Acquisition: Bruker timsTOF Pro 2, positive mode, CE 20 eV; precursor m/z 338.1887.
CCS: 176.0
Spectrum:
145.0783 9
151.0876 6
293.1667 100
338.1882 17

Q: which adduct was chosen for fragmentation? [M+H]+. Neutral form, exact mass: 337.1802. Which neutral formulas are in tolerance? C16H29ClFNO3 (-1.7 ppm), C17H24FN3O3 (+3.7 ppm), C14H29Cl2N5 (+4.2 ppm), C12H25ClFN7O (+6.3 ppm), C14H28FN3O3S (-6.3 ppm); 31 CHNOPSFCl formulas within 10 ppm. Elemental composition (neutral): C17H24FN3O3. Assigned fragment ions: 293.1667 C16H22FN2O2+; 145.0783 C6H10FN2O+. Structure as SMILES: Cc1cccc(C)c1OCCNC(=O)CN1CC(F)CC1C(N)=O.
